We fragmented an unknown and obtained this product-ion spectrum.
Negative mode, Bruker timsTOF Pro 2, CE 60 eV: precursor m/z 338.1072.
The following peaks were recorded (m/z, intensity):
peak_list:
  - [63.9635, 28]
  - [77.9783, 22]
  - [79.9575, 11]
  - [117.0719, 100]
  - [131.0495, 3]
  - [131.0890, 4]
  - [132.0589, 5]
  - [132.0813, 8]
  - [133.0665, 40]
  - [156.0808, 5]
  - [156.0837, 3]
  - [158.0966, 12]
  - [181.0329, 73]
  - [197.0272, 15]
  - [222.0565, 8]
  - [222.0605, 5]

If [M-H]- is correct, the neutral compound is 338.1072 + 1.0073 = 339.1145 Da.
Mass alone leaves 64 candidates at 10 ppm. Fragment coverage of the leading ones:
C16H21NO5S +1.3 ppm, 98%
C11H22ClN5O3S +3.8 ppm, 94%
C10H22N5O4PS +4.3 ppm, 99%
C9H18FN7O4S +5.8 ppm, 98%
Fragment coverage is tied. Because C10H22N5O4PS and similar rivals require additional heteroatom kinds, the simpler C16H21NO5S is chosen (+1.3 ppm; RDBE 7).
Fragment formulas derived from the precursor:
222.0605 C11H12NO2S-, loss of C5H8O3
181.0329 C9H9O2S-, loss of C7H11NO3
117.0719 C9H9-, loss of C7H11NO5S
79.9575 O3S-, loss of C16H20NO2
77.9783 CH2O2S-, loss of C15H18NO3
63.9635 O2S-, loss of C16H20NO3
Which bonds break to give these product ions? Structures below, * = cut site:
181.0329 *S(=O)(=O)c1ccc(C2CC2)cc1
117.0719 *c1ccc(C2CC2)cc1
Compound: 4-(4-cyclopropylbenzenesulfonyl)-6,6-dimethylmorpholine-3-carboxylic acid. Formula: C16H21NO5S. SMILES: CC1(C)CN(S(=O)(=O)c2ccc(C3CC3)cc2)C(C(=O)O)CO1.
